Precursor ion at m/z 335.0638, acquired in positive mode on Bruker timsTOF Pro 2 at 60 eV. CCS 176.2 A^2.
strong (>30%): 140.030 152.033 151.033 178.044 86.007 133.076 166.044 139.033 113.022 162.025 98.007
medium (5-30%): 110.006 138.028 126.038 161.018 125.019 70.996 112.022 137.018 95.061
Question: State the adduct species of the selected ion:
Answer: [M+H]+
Question: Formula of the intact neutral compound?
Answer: C14H14N4O2S2
Question: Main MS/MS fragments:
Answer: 151.033 C7H7N2S+; 139.033 C6H7N2S+; 110.006 C5H4NS+; 98.007 C4H4NS+; 86.007 C3H4NS+
Question: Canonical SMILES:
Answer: CN(c1nc(Cn2nc(-c3cccs3)oc2=O)cs1)C1CC1
